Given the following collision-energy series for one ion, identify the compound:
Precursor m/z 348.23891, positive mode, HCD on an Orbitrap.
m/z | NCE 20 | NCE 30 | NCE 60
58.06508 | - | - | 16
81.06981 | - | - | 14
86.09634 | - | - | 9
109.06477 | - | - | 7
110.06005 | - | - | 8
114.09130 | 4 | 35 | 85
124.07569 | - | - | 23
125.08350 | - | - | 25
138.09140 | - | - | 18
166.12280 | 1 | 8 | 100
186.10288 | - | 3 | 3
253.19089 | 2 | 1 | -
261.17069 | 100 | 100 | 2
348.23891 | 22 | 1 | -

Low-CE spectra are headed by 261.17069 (C14H21N4O+); high-CE spectra are headed by 166.12280 (C10H16NO+).
Question: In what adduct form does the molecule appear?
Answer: [M+H]+
Question: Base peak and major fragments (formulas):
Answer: 261.17069 C14H21N4O+; 166.12280 C10H16NO+; 138.09140 C8H12NO+; 125.08350 C7H11NO+; 124.07569 C7H10NO+; 114.09130 C6H12NO+; 81.06981 C6H9+; 58.06508 C3H8N+
Question: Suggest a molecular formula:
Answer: C18H29N5O2
Question: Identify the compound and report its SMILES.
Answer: CN(CCN1CCOCC1)C(=O)C1CCC(Nc2cnccn2)CC1
